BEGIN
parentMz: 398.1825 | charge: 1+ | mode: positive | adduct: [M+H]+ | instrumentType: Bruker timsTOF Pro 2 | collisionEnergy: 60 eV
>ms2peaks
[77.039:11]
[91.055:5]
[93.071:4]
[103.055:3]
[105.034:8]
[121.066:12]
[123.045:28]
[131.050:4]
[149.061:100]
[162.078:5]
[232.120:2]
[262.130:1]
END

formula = C20H23N5O4
smiles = CN(Cc1ccc2c(c1)OCCO2)c1ncnc2c1ncn2CC1(CO)COC1
name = {3-[(6-{[(2,3-dihydro-1,4-benzodioxin-6-yl)methyl](methyl)amino}-9H-purin-9-yl)methyl]oxetan-3-yl}methanol
